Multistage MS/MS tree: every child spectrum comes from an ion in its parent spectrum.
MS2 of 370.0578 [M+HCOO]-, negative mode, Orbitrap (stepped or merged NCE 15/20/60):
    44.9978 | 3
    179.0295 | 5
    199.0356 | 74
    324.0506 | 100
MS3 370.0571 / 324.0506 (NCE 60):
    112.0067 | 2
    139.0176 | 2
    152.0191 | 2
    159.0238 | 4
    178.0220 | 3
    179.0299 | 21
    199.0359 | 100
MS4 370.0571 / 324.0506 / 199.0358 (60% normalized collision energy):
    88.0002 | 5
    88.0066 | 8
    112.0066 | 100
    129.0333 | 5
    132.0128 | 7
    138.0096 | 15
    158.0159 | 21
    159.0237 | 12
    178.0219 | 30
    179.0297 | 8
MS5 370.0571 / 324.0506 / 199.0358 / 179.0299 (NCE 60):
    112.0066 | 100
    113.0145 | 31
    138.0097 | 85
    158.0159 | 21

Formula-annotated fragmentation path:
C16H12ClF3N3O2-, minus CH2O2 gives C15H10ClF3N3-
Formula	C15H11ClF3N3
Class	Benzimidazoles
Smiles	Nc1nc2cc(C(F)(F)F)ccc2n1Cc1ccc(Cl)cc1
